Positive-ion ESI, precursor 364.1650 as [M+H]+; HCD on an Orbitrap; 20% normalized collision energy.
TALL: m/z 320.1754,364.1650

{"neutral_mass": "363.1583", "formula": "C21H21N3O3", "class": "Quinoline carboxylic acids", "smiles": "O=C(O)c1cn(C2CC2)c2c(C)c(-c3cnc(NC)c(C)c3)ccc2c1=O", "name": "Ozenoxacin"}
